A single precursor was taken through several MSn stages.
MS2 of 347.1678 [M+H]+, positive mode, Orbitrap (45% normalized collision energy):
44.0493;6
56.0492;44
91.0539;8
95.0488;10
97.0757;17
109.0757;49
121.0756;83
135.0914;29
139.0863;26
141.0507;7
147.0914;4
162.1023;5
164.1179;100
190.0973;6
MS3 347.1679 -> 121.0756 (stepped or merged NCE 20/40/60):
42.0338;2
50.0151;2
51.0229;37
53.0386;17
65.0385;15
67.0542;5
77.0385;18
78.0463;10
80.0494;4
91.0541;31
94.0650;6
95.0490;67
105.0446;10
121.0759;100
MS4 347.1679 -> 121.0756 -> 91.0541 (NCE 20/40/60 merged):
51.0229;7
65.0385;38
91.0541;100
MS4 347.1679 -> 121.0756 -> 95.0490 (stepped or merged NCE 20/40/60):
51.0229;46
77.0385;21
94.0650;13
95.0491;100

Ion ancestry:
C18H21F2N4O+ -(C11H12F2N2O)-> C7H9N2+ -(H2N2)-> C7H7+
Top-ranked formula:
C18H20F2N4O
In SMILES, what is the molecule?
O=C(NC(c1ccccc1)C(F)F)N1CCn2nc(C3CC3)cc2C1
